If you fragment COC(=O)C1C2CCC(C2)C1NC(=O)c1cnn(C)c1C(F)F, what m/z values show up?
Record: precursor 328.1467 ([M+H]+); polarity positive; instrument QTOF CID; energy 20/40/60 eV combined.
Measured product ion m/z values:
strong (>30%): 296.121 159.037 121.065
medium (5-30%): 139.031 93.034
weak (<5%): 328.147 93.070 91.054 77.039 65.039
Ion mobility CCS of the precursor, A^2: 171.4
